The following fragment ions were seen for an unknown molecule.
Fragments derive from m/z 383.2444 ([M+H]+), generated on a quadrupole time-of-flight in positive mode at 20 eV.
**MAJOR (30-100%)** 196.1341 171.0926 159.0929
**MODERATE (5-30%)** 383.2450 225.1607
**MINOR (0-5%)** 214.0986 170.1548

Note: [M+H]+ assumed; M = 383.2444 - 1.0073 = 382.2371 Da.
43 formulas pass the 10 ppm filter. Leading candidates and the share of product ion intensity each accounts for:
C22H30N4O2 +0.6 ppm, 100%
C15H30N10S -1.1 ppm, 99%
C20H29F3N4 +7.0 ppm, 100%
Although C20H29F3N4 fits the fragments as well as C22H30N4O2 does, the formula is C22H30N4O2 (+0.6 ppm, RDBE 10).
Annotated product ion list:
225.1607 C12H21N2O2+, loss of C10H10N2
196.1341 C11H18NO2+, loss of C11H13N3
171.0926 C11H11N2+, loss of C11H20N2O2
159.0929 C10H11N2+, loss of C12H20N2O2
Annotation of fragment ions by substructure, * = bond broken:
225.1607 *CNC(=O)N1CCCC(C2CCCCO2)C1
196.1341 *C(=O)N1CCCC(C2CCCCO2)C1
171.0926 *Cc1cn(-c2ccccc2)nc1C
159.0929 *c1cn(-c2ccccc2)nc1C
The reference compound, Cc1nn(-c2ccccc2)cc1CNC(=O)N1CCCC(C2CCCCO2)C1, has the formula C22H30N4O2.
